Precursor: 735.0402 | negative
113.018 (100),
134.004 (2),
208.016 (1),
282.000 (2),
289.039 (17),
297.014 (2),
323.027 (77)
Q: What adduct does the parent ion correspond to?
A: [2M-H]-
Q: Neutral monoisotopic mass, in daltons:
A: 368.0234
Q: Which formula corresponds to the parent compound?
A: C15H13ClN2O5S
Q: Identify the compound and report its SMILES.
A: O=C(Cc1cc(Cl)c2c(c1)OCCO2)NCc1nc(C(=O)O)cs1
Q: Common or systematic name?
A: 2-{[2-(8-chloro-2,3-dihydro-1,4-benzodioxin-6-yl)acetamido]methyl}-1,3-thiazole-4-carboxylic acid
Q: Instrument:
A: Bruker timsTOF Pro 2
Q: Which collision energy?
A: 60 eV
Q: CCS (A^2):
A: 243.4
